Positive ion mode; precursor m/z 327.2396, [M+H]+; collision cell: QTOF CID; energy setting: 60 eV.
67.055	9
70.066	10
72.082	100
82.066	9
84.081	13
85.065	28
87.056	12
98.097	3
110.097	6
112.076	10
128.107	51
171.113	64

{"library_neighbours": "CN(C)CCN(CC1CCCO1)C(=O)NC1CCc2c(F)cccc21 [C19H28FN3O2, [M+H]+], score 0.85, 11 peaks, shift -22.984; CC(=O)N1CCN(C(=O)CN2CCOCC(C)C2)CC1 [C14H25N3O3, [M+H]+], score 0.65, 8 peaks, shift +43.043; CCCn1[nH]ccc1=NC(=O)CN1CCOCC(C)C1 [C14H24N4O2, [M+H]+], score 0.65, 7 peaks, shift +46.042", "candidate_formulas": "C16H30N4O3 (+1.6 ppm), C9H27FN10O2 (+6.4 ppm), C16H30F4N2 (-6.7 ppm); 13 CHNOPSFCl formulas within 10 ppm", "formula": "C16H30N4O3", "precursor_ion": "C16H31N4O3+", "diagnostic_ions": "84.081 = tetrahydropyridinium (piperidine type)", "rdbe": "4", "smiles": "CC1NC(=O)CCC1NC(=O)N(CCN(C)C)CC1CCCO1", "name": "3-[2-(dimethylamino)ethyl]-1-(2-methyl-6-oxopiperidin-3-yl)-3-[(oxolan-2-yl)methyl]urea"}
